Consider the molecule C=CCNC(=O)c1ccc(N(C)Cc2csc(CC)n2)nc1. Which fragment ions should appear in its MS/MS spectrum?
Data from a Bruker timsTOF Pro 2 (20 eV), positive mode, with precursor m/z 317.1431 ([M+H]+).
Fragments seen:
data = {317.144: (100, "C16H21N4OS+"), 126.038: (92, "C6H8NS+"), 234.106: (48, "C12H16N3S+"), 135.056: (21, "C7H7N2O+"), 128.034: 4, 236.104: 3, 260.086: (3, "C13H14N3OS+"), 70.995: 2}
